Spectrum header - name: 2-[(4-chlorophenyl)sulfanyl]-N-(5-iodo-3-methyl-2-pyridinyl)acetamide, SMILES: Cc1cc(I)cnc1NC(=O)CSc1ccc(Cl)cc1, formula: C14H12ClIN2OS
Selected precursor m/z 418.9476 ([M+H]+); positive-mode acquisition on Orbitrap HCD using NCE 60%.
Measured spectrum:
	234.9729 (100)
	156.9874 (72) C7H6ClS+
	108.0681 (53) C6H8N2+
	44.9794 (42) CHS+
	233.9652 (36)
	246.9729 (19)
	148.0631 (16) C8H8N2O+
	274.9681 (13) C8H8IN2O+
	235.9570 (9)
	91.0416 (6) C6H5N+
	120.0681 (6) C7H8N2+
